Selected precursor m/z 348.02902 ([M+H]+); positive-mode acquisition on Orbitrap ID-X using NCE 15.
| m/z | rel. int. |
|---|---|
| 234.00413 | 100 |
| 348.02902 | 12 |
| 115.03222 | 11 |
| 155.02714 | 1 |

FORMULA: C15H13N3OS3
SMILES: Cc1csc(NC(=O)CSc2nc(-c3ccccc3)cs2)n1
